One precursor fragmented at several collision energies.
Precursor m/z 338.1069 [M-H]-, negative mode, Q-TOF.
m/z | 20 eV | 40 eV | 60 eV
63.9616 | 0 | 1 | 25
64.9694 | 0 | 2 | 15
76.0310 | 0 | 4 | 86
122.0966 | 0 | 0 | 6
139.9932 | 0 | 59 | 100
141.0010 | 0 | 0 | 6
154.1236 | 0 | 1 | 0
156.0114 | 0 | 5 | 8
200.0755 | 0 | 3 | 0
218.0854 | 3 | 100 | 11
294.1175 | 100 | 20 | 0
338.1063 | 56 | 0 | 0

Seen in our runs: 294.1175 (C15H20NO3S-) tops the low-energy scan, 139.9932 (C6H4O2S-) tops the high-energy scan.
FRAGMENTS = 294.1175 C15H20NO3S-; 218.0854 C9H16NO3S-; 139.9932 C6H4O2S-; 76.0310 C6H4-; 64.9694 HO2S-; 63.9616 O2S-
FORMULA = C16H21NO5S
SMILES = O1CCCCC1C(NS(=O)(=O)c1ccc(C(=O)O)cc1)C1CC1
